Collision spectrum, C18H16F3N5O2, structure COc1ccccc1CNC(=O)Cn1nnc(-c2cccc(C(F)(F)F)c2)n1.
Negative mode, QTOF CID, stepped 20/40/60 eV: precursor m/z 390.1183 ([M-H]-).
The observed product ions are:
- MINOR [up to 5%]: 132.025
- MODERATE [5 to 30%]: 137.021, 150.016, 157.027, 172.038, 185.033, 213.039, 390.119
- MAJOR [over 30%]: 152.031, 170.022, 227.055
Collision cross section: 191.8
